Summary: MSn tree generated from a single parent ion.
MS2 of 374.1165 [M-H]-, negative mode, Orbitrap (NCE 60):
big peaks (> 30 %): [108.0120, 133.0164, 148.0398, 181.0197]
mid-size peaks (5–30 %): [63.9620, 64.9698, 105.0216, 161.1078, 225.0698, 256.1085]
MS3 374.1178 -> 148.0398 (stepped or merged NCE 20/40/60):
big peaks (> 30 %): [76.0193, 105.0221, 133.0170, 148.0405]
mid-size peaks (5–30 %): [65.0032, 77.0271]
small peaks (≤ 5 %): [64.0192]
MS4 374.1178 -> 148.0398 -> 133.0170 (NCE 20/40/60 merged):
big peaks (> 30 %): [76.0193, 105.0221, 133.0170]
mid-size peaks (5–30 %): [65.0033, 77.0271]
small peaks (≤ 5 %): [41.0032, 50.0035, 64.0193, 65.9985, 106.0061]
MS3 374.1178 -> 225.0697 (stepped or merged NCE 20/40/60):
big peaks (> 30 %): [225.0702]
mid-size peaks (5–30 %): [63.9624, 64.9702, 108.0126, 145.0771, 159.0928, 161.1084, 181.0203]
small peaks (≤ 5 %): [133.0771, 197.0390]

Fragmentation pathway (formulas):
C18H20N3O4S- -(C10H14N2O2S)-> C8H6NO2- -(CH3)-> C7H3NO2-
C18H20N3O4S- -(C8H7NO2)-> C10H13N2O2S-
1. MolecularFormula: C18H21N3O4S
2. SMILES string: CCNS(=O)(=O)c1ccc2c(c1)N(C(=O)Cc1ccc(OC)cn1)CC2
